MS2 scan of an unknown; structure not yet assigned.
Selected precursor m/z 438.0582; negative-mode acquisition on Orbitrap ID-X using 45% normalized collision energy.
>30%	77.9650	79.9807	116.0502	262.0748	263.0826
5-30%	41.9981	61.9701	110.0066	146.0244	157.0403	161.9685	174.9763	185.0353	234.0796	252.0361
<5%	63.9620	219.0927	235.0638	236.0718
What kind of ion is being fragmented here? [M-H]-
Exact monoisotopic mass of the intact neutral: 439.0660
Precursor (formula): C21H16N3O4S2-
Write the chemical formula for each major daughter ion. 263.0826 C16H11N2O2-; 262.0748 C16H10N2O2-; 161.9685 C4H4NO2S2-; 157.0403 C9H5N2O-; 116.0502 C8H6N-; 110.0066 C5H4NS-; 79.9807 H2NO2S-; 77.9650 NO2S-
Give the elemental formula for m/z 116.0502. C8H6N-
What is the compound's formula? C21H17N3O4S2
DBE: 15
Structure, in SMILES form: c1cccc(C(=O)NCc2ccc(S(N)(=O)=O)s2)c1-c1ncc(-c2ccccc2)o1
